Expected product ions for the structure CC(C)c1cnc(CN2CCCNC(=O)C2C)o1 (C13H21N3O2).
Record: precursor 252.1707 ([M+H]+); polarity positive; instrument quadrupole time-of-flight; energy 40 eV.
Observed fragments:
strong: 70.066 [C4H8N+], 82.066 [C5H8N+], 113.108 [C6H13N2+], 124.076 [C7H10NO+]
medium: 79.054 [C6H7+], 81.058 [C5H7N+], 84.081 [C5H10N+], 94.066 [C6H8N+], 96.081 [C6H10N+], 112.076 [C6H10NO+], 141.102 [C7H13N2O+]
weak: 68.049 [C4H6N+], 72.081 [C4H10N+], 80.050 [C5H6N+]
CCS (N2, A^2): 158.0
